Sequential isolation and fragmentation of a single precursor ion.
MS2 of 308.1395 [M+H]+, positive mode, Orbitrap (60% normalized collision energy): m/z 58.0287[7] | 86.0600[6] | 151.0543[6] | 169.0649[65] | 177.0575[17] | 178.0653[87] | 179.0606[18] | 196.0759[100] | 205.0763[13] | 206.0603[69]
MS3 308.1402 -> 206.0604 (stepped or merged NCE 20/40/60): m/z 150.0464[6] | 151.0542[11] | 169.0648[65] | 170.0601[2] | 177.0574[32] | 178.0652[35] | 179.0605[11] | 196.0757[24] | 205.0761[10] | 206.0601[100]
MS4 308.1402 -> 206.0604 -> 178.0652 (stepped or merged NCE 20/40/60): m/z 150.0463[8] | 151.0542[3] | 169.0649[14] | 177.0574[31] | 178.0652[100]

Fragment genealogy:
C18H18N3O2+ -(C4H10N2O)-> C14H8NO+ -(CO)-> C13H8N+
Formula: C18H17N3O2
Smiles: CNC(=O)CCNC(=O)c1ccccc1-c1ccccc1C#N
